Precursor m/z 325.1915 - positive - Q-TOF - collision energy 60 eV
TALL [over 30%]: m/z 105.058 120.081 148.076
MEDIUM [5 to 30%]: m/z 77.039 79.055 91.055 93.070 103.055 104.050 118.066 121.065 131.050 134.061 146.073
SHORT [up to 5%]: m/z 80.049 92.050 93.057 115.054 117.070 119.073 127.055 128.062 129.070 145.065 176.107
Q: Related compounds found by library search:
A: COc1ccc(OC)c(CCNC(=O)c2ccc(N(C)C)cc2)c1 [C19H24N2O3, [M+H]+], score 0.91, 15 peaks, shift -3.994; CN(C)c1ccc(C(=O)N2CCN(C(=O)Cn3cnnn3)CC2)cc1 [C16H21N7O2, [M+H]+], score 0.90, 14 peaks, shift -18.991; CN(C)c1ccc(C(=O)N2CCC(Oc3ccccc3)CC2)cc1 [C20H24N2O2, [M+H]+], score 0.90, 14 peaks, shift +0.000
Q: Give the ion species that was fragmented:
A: [M+H]+
Q: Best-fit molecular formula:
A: C20H24N2O2
Q: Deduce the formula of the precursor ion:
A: C20H25N2O2+
Q: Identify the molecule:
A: 4-[2-(4-methoxyphenyl)pyrrolidine-1-carbonyl]-N,N-dimethylaniline
Q: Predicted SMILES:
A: COc1ccc(C2CCCN2C(=O)c2ccc(N(C)C)cc2)cc1
